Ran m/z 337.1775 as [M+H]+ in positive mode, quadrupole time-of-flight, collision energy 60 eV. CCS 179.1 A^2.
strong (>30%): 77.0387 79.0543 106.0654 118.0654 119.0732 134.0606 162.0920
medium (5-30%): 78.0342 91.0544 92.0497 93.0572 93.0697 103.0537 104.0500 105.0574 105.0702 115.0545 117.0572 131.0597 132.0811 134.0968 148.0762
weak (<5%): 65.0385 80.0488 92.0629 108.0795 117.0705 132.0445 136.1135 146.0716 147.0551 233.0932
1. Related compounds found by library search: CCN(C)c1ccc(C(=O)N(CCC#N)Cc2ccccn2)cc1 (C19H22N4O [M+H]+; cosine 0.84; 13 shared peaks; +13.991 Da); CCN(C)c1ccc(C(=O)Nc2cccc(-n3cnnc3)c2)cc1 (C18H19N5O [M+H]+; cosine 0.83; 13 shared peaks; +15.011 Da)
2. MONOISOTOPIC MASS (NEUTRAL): 336.1699
3. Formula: C18H20N6O
4. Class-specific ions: 77.0387 = phenyl
5. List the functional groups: amide, aniline nitrogen, benzene ring
6. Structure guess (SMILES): CCN(C)c1ccc(C(=O)Nc2cc(-n3cnnn3)ccc2C)cc1
